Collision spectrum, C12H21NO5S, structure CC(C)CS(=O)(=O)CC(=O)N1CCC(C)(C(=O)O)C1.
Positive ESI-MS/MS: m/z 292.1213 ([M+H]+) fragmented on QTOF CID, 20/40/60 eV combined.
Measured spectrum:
**>30%** 84.082 [C5H10N+] 246.117 [C11H20NO3S+]
**5-30%** 125.084 [C7H11NO+] 126.092 [C7H12NO+] 292.122 [C12H22NO5S+]
**<5%** 82.066 [C5H8N+] 83.074 [C5H9N+] 112.076 [C6H10NO+] 128.072 [C6H10NO2+] 130.087 [C6H12NO2+] 154.087 [C8H12NO2+] 171.090 [C8H13NO3+]
CCS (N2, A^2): 165.2
